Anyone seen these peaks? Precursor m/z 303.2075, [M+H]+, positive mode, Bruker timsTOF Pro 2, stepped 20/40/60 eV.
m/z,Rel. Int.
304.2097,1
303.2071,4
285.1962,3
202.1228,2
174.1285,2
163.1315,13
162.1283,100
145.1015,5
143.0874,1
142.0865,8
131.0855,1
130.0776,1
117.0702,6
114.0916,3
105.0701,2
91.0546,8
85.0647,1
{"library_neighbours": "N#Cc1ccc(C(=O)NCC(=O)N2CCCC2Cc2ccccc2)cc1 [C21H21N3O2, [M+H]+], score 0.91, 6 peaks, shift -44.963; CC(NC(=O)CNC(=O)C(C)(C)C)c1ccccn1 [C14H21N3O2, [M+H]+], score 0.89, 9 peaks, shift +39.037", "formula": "C18H26N2O2", "diagnostic_ions": "91.0546 = benzyl/tropylium", "name": "N-[2-(3-benzylpyrrolidin-1-yl)-2-oxoethyl]-2,2-dimethylpropanamide", "smiles": "CC(C)(C)C(=O)NCC(=O)N1CCC(Cc2ccccc2)C1"}
